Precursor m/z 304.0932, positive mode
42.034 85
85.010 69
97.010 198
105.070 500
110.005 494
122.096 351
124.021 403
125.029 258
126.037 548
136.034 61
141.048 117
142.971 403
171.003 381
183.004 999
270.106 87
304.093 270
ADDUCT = [M+H]+
FORMULA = C15H17N3S2
SMILES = CC(=NNC(=S)NCCc1ccccc1)c1cccs1
INSTRUMENT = Orbitrap ID-X
COLLISION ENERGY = stepped or merged NCE 20/30/60
